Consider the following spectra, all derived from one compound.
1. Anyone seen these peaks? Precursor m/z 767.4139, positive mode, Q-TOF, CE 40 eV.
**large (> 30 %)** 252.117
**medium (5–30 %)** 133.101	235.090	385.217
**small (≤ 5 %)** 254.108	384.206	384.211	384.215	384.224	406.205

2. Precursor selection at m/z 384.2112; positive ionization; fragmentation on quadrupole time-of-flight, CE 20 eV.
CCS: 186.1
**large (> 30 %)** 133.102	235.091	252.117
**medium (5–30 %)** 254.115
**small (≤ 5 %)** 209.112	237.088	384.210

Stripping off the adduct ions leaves 383.2033 from 767.4139 as [2M+H]+, 383.2039 from 384.2112 as [M+H]+.
{"formula": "C22H29N3OS", "fragments": "from the [M+H]+ precursor, 252.117 C12H18N3OS+, 235.091 C12H15N2OS+, 133.102 C10H13+", "name": "4-{4H,5H,6H-cyclopenta[d][1,3]thiazol-2-yl}-N-[1-(3,4-dimethylphenyl)ethyl]piperidine-1-carboxamide", "smiles": "Cc1ccc(C(C)NC(=O)N2CCC(c3nc4c(s3)CCC4)CC2)cc1C"}
